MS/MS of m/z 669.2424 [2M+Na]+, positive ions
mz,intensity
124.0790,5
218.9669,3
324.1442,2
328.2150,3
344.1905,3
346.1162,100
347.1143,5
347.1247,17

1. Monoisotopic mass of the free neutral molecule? 323.1270
2. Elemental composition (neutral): C18H17N3O3
3. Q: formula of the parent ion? C36H34N6NaO6+
4. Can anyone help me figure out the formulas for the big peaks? 346.1162 C18H17N3NaO3+
5. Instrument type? Bruker timsTOF Pro 2
6. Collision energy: 40 eV
7. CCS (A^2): 263.6
